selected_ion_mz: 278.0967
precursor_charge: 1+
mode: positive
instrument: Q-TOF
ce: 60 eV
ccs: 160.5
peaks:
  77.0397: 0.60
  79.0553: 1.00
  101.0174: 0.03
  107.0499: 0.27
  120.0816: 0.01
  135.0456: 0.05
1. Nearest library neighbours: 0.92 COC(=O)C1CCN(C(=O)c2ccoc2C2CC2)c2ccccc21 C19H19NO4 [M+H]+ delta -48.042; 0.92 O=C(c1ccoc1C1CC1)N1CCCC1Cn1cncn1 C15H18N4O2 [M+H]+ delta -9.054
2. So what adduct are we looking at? [M+H]+
3. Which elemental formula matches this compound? C13H15N3O2S
4. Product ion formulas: 135.0456 C8H7O2+; 107.0499 C7H7O+; 101.0174 C3H5N2S+; 79.0553 C6H7+; 77.0397 C6H5+
5. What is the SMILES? Cc1nnc(CN(C)C(C(=O)O)c2ccccc2)s1
6. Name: 2-{methyl[(5-methyl-1,3,4-thiadiazol-2-yl)methyl]amino}-2-phenylacetic acid
